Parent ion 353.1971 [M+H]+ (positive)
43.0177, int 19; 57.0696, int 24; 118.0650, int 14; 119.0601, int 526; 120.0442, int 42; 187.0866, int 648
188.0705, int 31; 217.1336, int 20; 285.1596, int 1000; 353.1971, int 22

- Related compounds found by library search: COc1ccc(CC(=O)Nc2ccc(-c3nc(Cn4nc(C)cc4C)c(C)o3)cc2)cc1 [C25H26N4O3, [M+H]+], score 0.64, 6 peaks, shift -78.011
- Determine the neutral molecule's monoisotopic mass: 352.1899
- Formula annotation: C20H24N4O2
- Structure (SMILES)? Cc1oc(-c2ccc(NC(=O)CC(C)(C)C)cc2)nc1Cn1cccn1
- Name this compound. 3,3-DIMETHYL-N-(4-{5-METHYL-4-[(1H-PYRAZOL-1-YL)METHYL]-1,3-OXAZOL-2-YL}PHENYL)BUTANAMIDE
- Instrument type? Orbitrap ID-X
- CE: NCE 20/30/60 merged
